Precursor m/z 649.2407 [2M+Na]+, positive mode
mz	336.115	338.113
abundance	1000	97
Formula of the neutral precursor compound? C17H19N3OS
Note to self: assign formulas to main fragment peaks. 336.115 C17H19N3NaOS+
Instrument: Bruker timsTOF Pro 2
CE: stepped 20/40/60 eV
CCS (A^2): 241.7
